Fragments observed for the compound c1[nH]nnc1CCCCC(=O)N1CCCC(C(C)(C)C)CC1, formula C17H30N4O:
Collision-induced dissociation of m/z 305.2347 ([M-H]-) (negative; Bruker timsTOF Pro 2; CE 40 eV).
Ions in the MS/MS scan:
- 81.034(29)
- 94.041(72)
- 97.041(25)
- 108.045(74)
- 108.056(23)
- 122.072(36)
- 123.056(33)
- 150.067(999)
- 305.237(425)
